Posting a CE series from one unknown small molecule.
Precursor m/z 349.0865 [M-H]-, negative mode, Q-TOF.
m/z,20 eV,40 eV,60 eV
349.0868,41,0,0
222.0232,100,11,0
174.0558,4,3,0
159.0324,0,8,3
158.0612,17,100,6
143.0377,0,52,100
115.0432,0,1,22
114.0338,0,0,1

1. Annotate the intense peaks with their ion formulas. 222.0232 C10H8NO3S-, 158.0612 C10H8NO-, 115.0432 C8H5N-
2. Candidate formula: C16H18N2O5S
3. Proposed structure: COc1ccc(S(=O)(=O)N2CCCCC2C(=O)O)c2ncccc12
